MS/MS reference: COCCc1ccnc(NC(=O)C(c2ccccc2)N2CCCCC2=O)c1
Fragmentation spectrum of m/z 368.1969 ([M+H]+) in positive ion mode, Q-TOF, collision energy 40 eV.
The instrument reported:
82.0657	9
91.0547	9
105.0339	3
117.0702	3
121.0765	5
143.0859	4
145.0650	3
145.1016	3
153.1026	10
160.1123	11
170.0968	3
188.1075	100
216.1023	9
322.1918	7
350.1866	3
CCS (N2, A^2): 192.7
